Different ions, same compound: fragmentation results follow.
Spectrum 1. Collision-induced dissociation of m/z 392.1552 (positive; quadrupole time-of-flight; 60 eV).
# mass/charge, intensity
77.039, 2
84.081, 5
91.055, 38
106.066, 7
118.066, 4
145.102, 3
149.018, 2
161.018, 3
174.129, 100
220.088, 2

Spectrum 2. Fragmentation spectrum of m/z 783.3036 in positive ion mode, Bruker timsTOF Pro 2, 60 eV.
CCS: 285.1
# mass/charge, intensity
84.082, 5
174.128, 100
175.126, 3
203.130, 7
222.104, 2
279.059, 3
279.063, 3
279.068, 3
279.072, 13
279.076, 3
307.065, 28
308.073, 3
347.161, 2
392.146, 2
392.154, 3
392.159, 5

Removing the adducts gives 391.1479 from 392.1552 as [M+H]+; 391.1482 from 783.3036 as [2M+H]+.
Question: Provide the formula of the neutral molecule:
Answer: C21H21N5OS
Question: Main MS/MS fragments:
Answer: from the [M+H]+ precursor, 174.129 C12H16N+, 118.066 C8H8N+, 106.066 C7H8N+, 91.055 C7H7+, 84.081 C5H10N+
Question: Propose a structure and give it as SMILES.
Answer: O=C(C(Sc1nnc2[nH]c3ccccc3n12)c1ccccc1)N1CCCCC1
